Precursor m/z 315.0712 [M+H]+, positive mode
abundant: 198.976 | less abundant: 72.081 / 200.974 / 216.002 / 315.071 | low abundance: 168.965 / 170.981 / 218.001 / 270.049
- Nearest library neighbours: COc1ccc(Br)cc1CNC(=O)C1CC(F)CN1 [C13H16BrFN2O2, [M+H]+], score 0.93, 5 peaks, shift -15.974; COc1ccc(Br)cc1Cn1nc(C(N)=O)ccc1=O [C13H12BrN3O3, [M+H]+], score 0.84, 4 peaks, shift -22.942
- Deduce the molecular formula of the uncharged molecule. C13H19BrN2O2
- Which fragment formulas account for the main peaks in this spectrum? 216.002 C8H11BrNO+; 198.976 C8H8BrO+; 72.081 C4H10N+
- Class-specific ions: 72.081 = valine immonium
- double_bond_equivalents: 5
- 2D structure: COc1ccc(Br)cc1CNC(=O)C(N)C(C)C
- Give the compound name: (2S)-2-amino-N-[(5-bromo-2-methoxyphenyl)methyl]-3-methylbutanamide
- Which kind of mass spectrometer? Bruker timsTOF Pro 2
- Which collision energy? 20 eV
- Collision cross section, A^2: 169.8
